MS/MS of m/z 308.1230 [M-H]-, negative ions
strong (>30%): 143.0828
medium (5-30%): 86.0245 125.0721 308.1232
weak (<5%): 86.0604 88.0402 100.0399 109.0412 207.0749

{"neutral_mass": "309.1300", "formula": "C12H18F3N3O3", "fragments": "207.0749 C8H10F3N2O-, 143.0828 C6H11N2O2-, 125.0721 C6H9N2O-, 100.0399 C4H6NO2-, 86.0245 C3H4NO2-", "smiles": "CNC(=O)C1CN(C(=O)NCC2(C(F)(F)F)CC2)CCO1", "instrument": "Bruker timsTOF Pro 2", "collision_energy": "20 eV", "ccs": "164.6"}
